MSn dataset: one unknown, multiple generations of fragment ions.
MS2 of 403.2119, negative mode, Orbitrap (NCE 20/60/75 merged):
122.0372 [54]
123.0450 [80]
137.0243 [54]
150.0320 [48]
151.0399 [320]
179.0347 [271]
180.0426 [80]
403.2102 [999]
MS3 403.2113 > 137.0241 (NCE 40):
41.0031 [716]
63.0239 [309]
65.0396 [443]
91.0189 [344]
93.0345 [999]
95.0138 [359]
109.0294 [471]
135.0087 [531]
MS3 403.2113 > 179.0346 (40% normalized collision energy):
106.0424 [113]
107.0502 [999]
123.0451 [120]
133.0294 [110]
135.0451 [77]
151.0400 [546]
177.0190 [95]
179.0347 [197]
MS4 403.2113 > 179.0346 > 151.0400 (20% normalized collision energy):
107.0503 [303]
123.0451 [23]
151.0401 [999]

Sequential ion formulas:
C23H31O6- -(C16H26O3)-> C7H5O3-
C23H31O6- -(C14H24O2)-> C9H7O4- -(CO)-> C8H7O3-
{"adduct": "[M-H]-", "formula": "C23H32O6", "smiles": "CC1CCC2C(C)(C)C(O)C(O)CC2(C)C12Cc1c(O)cc(CO)c(C=O)c1O2", "name": "Mer NF5003B"}
